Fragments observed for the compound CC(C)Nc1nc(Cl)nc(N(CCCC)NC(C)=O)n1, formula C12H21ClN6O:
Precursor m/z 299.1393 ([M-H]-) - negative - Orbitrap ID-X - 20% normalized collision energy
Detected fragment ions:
299.1373 [1.00] [C12H20ClN6O-] 257.1268 [0.07] [C10H18ClN6-] 243.0750 [0.21] [C8H12ClN6O-] 242.1162 [0.11] [C10H17ClN5-] 221.1503 [0.52] [C10H17N6-] 154.0972 [0.04] 83.0606 [0.04] [C4H7N2-] 66.0091 [0.03]
